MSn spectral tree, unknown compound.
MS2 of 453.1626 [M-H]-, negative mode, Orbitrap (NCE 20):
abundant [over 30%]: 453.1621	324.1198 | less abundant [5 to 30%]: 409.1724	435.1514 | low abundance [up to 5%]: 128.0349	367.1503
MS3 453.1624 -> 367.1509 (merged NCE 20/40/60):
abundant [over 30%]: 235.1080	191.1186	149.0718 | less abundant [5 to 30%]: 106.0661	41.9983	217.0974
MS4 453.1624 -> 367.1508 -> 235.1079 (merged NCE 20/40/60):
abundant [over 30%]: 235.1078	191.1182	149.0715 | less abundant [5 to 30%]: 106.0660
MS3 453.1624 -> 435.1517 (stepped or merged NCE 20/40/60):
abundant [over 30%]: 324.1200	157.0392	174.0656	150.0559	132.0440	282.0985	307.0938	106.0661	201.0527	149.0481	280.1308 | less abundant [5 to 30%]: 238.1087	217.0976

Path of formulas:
C20H21N8O5- -(H2O)-> C20H19N8O4-
- Formula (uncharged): C20H22N8O5
- What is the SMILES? CN(Cc1cnc2nc(N)nc(N)c2n1)c1ccc(C(=O)NC(CCC(=O)O)C(=O)O)cc1
- Compound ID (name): methotrexate
